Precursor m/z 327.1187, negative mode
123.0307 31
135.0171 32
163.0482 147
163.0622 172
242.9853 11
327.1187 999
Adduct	[M-H]-
Neutral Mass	328.1259
Candidate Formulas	C13H15F3N6O (+0.1 ppm), C12H26Cl2N4S (+1.4 ppm), C10H16F4N6O2 (-3.4 ppm), C14H26ClFO3S (-4.7 ppm), C10H17ClN10O (-4.7 ppm); 31 CHNOPSFCl formulas within 5 ppm
Formula	C13H15F3N6O
Fragments	163.0622 C7H7N4O-, 163.0482 C6H6F3N2-, 135.0171 C4H2F3N2-, 123.0307 C4H3N4O-
Smiles	CCn1cc(C(=O)Nc2nnc(C)n2C2CC2)c(C(F)(F)F)n1
Name	N-(4-cyclopropyl-5-methyl-4H-1,2,4-triazol-3-yl)-1-ethyl-3-(trifluoromethyl)-1H-pyrazole-4-carboxamide
Instrument	Orbitrap ID-X
Collision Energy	NCE 20%
